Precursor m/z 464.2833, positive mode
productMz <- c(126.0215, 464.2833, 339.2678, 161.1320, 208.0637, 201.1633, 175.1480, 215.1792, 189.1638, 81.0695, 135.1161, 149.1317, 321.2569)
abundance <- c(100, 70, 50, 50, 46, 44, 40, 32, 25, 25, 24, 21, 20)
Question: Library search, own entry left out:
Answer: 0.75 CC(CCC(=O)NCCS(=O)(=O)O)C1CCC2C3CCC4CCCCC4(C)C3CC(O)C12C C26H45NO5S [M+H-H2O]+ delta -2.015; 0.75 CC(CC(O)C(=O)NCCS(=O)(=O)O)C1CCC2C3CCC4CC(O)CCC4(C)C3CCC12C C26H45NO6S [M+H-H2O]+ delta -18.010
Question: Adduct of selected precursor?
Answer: [M+H-2H2O]+
Question: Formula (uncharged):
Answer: C26H45NO6S
Question: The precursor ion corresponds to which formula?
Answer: C26H42NO4S+
Question: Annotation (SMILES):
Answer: CC(CCC(=O)NCCS(=O)(=O)O)C1CCC2C3CCC4CC(O)CCC4(C)C3CC(O)C12C
Question: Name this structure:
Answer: Taurodeoxycholic acid
Question: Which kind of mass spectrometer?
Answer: Orbitrap ID-X
Question: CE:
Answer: NCE 20
